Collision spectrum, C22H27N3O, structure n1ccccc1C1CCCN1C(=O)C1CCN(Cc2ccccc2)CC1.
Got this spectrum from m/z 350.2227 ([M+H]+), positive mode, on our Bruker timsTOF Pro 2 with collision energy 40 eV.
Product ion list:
intense [> 30 %]: [91.054 [C7H7+]	202.123 [C13H16NO+]]
moderate [5–30 %]: [149.108 [C9H13N2+]	174.128 [C12H16N+]]
faint [≤ 5 %]: [80.049 [C5H6N+]	172.113 [C12H14N+]]
